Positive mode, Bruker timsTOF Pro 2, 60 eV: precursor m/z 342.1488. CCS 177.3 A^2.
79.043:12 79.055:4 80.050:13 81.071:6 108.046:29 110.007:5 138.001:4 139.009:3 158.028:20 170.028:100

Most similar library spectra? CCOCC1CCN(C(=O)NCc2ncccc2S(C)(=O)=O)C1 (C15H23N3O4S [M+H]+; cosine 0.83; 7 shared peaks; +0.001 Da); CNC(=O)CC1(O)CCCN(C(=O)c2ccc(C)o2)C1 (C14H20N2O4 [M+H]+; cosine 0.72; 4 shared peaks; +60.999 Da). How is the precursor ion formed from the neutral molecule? [M+H]+. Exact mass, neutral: 341.1409. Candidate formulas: C15H23N3O4S (+1.7 ppm), C20H20FNO3 (-3.5 ppm), C9H24N7O3PS (+4.8 ppm), C16H24FN3S2 (+5.7 ppm), C10H21F2N7O2S (-8.9 ppm); 52 CHNOPSFCl formulas within 10 ppm. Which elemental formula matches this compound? C15H23N3O4S. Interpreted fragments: 170.028 C7H8NO2S+; 158.028 C6H8NO2S+; 108.046 C6H6NO+. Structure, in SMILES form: COCC1(CNC(=O)NCc2ncccc2S(C)(=O)=O)CCC1. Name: 1-[(3-methanesulfonylpyridin-2-yl)methyl]-3-{[1-(methoxymethyl)cyclobutyl]methyl}urea.
